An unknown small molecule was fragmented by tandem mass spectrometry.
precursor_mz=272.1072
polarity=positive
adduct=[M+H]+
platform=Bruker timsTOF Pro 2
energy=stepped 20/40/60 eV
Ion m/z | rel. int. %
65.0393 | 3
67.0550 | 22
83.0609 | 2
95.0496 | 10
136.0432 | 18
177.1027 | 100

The [M+H]+ assignment implies a neutral mass of 272.1072 - 1.0073 = 271.0999 Da.
27 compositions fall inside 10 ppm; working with C11H17N3O3S (+3.2 ppm; RDBE 5).
What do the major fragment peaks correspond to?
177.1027 C10H13N2O+, loss of CH5NO2S
136.0432 C4H10NO2S+, loss of C7H8N2O
67.0550 C5H7+, loss of C6H11N3O3S
65.0393 C5H5+, loss of C6H13N3O3S
The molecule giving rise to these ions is CC(C)(NS(C)(=O)=O)c1noc(C2CC=CC2)n1 (C11H17N3O3S).
